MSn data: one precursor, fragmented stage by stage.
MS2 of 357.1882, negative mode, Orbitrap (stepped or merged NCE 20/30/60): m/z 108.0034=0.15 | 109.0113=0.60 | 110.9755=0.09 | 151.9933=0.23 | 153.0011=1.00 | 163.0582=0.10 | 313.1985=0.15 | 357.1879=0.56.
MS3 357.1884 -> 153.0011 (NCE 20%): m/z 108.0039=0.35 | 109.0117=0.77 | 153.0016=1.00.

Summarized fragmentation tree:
C22H29O2S- -(C15H24)-> C7H5O2S-
Adduct: [M-H]-
Formula: C22H30O2S
Smiles: CC(C)=CCCC(C)=CCCC(C)=CCSc1ccccc1C(=O)O
Name: Salirasib
